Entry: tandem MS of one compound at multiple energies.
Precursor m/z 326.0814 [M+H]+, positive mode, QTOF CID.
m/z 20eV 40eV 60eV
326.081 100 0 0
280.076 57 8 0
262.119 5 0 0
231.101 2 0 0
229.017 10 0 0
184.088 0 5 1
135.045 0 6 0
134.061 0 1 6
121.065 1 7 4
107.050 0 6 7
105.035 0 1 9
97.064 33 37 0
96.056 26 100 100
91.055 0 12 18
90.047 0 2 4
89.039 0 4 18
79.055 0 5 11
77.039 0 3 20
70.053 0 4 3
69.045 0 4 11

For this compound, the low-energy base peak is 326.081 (C13H16N3O5S+) and the high-energy base peak is 96.056 (C4H6N3+).
formula: C13H15N3O5S
smiles: COc1ccc(CC(=O)O)cc1S(=O)(=O)Nc1cnn(C)c1
name: 2-{4-methoxy-3-[(1-methyl-1H-pyrazol-4-yl)sulfamoyl]phenyl}acetic acid
